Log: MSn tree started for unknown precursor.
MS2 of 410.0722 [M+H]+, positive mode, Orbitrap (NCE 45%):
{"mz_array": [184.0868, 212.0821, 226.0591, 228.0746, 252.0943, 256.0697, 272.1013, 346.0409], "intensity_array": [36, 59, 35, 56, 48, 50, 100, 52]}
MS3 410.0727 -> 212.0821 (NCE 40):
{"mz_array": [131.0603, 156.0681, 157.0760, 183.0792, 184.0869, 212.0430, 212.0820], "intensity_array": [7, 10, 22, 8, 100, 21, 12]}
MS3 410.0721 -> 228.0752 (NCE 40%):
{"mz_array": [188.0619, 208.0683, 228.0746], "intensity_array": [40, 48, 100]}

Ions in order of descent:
C14H16F3N3O6P+ -(C2H6F3O5P)-> C12H10N3O+
- Composition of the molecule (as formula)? C14H15F3N3O6P
- Any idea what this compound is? Fanapanel
- Inferred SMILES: O=c1[nH]c2cc(C(F)(F)F)c(N3CCOCC3)cc2n(CP(=O)(O)O)c1=O
